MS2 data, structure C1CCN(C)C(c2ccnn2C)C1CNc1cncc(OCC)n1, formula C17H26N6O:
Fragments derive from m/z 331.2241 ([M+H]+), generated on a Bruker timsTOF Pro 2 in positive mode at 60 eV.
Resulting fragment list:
149.1087	35
124.0514	100
121.0770	18
110.0974	80
106.0410	18
95.0610	85
95.0247	29
94.0652	19
